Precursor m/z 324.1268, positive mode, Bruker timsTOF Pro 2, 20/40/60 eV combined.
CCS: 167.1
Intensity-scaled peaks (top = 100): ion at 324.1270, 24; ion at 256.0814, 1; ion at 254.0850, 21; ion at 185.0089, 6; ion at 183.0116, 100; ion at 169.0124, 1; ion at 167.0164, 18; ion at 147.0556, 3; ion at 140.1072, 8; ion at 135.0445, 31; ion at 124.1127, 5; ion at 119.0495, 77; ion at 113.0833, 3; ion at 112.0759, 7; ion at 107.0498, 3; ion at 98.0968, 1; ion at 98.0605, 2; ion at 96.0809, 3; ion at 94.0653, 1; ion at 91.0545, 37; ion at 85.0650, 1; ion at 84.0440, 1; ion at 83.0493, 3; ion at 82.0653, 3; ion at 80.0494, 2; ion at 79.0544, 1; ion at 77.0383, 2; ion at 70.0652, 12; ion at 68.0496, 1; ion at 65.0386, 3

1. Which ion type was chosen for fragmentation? [M+H]+
2. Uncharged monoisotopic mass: 323.1191
3. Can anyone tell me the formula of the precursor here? C16H22NO4S+
4. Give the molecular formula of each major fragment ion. 254.0850 C12H16NO3S+; 183.0116 C8H7O3S+; 167.0164 C8H7O2S+; 140.1072 C8H14NO+; 119.0495 C8H7O+; 112.0759 C6H10NO+; 91.0545 C7H7+; 70.0652 C4H8N+
5. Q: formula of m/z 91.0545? C7H7+
6. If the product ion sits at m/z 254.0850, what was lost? C4H6O
7. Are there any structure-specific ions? 91.0545 = benzyl/tropylium
8. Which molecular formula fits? C16H21NO4S
9. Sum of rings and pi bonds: 7
10. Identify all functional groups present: sulfonamide, benzene ring
11. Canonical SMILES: O=S(=O)(c1ccc2c(c1)CCO2)N(CC1CCOC1)C1CC1
